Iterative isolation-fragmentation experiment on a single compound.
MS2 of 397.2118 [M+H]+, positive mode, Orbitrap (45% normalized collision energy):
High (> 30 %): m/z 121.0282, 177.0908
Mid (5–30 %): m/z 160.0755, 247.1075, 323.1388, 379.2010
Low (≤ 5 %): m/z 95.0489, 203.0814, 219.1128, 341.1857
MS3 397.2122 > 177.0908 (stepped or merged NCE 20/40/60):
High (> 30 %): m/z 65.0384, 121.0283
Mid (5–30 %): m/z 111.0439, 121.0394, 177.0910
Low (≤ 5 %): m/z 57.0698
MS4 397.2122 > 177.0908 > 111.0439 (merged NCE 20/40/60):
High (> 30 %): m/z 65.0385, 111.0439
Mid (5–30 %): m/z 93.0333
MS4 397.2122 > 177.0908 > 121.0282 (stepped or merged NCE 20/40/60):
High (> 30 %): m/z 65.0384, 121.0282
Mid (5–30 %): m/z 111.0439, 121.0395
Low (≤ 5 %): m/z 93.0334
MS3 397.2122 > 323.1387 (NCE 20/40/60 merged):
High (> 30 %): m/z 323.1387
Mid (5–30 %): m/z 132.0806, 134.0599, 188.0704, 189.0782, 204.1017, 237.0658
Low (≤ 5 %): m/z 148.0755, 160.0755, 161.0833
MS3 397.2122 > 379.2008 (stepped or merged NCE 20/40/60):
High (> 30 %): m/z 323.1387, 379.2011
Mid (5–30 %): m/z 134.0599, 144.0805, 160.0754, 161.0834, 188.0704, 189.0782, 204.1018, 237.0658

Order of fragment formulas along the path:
C23H29N2O4+ -(C12H16N2O2)-> C11H13O2+ -(C4H8)-> C7H5O2+
C23H29N2O4+ -(C4H10O)-> C19H19N2O3+
C23H29N2O4+ -(H2O)-> C23H27N2O3+
Neutral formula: C23H28N2O4. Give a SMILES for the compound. CCCCOc1ccc(C(=O)Nc2ccc(OC)c(N3CCCCC3=O)c2)cc1.
